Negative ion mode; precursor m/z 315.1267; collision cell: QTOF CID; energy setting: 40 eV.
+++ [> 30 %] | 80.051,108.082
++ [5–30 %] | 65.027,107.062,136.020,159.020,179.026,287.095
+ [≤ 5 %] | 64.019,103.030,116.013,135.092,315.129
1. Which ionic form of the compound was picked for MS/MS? [M-H]-
2. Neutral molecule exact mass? 316.1336
3. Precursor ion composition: C16H16FN4O2-
4. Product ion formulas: 287.095 C14H12FN4O2-, 179.026 C8H4FN2O2-, 159.020 C8H3N2O2-, 136.020 C7H3FNO-, 107.062 C6H7N2-
5. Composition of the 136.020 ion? C7H3FNO-
6. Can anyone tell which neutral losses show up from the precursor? C2H4 (ethylene) to 287.095
7. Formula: C16H17FN4O2
8. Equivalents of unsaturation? 10
9. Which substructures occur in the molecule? amide, benzene ring, pyrazole, aryl fluoride
10. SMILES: Cn1ncc(C2CCC2)c1C(=O)Nc1ccc(F)c(C(N)=O)c1
